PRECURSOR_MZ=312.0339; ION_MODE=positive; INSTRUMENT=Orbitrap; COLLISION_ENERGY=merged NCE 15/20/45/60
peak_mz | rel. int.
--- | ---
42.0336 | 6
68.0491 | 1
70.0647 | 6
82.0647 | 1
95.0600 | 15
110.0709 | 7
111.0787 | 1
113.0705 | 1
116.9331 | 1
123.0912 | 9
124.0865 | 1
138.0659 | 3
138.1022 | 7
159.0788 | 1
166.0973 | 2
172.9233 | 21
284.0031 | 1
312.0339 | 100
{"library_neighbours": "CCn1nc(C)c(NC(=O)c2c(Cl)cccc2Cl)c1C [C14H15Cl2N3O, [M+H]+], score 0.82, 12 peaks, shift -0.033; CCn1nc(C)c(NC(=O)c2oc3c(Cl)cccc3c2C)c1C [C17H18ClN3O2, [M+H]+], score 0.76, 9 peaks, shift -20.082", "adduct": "[M+H]+", "formula": "C12H14BrN3O2", "precursor_ion": "C12H15BrN3O2+", "smiles": "CCn1nc(C)c(NC(=O)c2ccc(Br)o2)c1C"}
